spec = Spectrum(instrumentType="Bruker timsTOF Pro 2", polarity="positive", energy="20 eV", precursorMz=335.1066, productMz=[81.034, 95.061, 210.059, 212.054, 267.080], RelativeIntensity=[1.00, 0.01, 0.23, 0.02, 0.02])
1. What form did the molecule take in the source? [M+H]+
2. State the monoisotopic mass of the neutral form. 334.0987
3. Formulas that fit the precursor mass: C11H21F2O7P (+0.1 ppm), C16H18N2O4S (+1.8 ppm), C14H20F2N2OS2 (+2.4 ppm), C13H14N6O5 (-9.7 ppm); 88 CHNOPSFCl formulas within 10 ppm
4. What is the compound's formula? C16H18N2O4S
5. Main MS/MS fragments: 210.059 C10H12NO2S+, 81.034 C5H5O+
6. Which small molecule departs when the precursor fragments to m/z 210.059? C6H7NO2
7. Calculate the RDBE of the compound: 9
8. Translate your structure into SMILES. O=C(NCc1ccco1)C1CCCN1S(=O)(=O)c1ccccc1
9. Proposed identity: 1-(benzenesulfonyl)-N-[(furan-2-yl)methyl]pyrrolidine-2-carboxamide
